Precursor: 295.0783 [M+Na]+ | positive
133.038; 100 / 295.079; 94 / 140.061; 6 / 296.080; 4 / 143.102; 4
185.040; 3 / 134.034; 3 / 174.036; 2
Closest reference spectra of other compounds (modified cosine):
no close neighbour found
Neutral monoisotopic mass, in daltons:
272.0885
Molecular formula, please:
C11H11F3N4O
Annotated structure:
FC(F)(F)c1ccnc(NC(=O)NCCCC#N)c1
Instrument:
Bruker timsTOF Pro 2
CE:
20 eV
CCS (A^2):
169.3
